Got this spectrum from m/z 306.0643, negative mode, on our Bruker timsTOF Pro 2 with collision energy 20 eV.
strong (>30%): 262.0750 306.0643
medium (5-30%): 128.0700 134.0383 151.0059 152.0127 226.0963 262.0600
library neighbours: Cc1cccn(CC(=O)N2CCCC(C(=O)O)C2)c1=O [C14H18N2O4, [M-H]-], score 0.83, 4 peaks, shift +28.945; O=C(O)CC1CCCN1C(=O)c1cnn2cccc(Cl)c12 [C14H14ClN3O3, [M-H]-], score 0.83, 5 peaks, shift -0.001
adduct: [M-H]-
formula: C14H14ClN3O3
precursor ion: C14H13ClN3O3-
fragments: 262.0750 C13H13ClN3O-; 226.0963 C13H12N3O-; 151.0059 C7H4ClN2-; 128.0700 C6H10NO2-
smiles: C(=O)(O)C1CCCN(C(=O)c2cnn3cccc(Cl)c23)C1
